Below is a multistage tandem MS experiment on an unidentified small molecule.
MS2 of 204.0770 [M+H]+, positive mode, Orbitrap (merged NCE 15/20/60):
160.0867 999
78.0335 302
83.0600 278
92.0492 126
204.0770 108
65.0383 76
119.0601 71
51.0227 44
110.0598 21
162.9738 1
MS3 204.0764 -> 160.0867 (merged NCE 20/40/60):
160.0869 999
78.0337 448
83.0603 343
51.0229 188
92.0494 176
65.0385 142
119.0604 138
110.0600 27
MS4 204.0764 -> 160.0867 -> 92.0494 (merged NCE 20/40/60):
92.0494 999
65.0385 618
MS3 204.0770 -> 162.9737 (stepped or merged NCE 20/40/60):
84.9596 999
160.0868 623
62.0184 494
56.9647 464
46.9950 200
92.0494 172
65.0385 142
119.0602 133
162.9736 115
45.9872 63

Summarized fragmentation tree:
C10H10N3O2+ -(CO2)-> C9H10N3+
FORMULA	C10H9N3O2
SMILES	Cc1nccn1-c1ccnc(C(=O)O)c1
